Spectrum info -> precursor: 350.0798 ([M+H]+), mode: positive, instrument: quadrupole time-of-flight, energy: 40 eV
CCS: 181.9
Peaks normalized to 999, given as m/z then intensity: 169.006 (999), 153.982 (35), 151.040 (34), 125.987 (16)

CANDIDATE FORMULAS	C17H16ClNO5 (+2.4 ppm), C12H25Cl2NO2S2 (+6.2 ppm), C18H17ClFNOS (+6.3 ppm), C18H14F3NOS (-6.6 ppm), C10H12F5N3O5 (+8.1 ppm); 101 CHNOPSFCl formulas within 10 ppm
FORMULA	C17H16ClNO5
FRAGMENTS	169.006 C8H6ClO2+; 153.982 C7H3ClO2+; 151.040 C8H7O3+
SMILES	COC(=O)c1ccc(NC(=O)c2c(Cl)cccc2OC)cc1OC
